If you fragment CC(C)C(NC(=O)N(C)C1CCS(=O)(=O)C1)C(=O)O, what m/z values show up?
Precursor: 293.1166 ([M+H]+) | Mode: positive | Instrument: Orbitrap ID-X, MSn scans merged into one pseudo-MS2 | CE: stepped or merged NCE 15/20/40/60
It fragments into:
strong (>30%): 150.0582 70.0650
medium (5-30%): 55.0541 57.0572 42.0338 176.0376
weak (<5%): 119.0161 247.1112 56.0494 41.0386
